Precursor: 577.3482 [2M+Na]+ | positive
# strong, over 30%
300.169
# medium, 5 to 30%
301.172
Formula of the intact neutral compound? C15H23N3O2. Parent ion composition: C30H46N6NaO4+. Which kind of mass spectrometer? Bruker timsTOF Pro 2. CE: 40 eV. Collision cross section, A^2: 246.4.
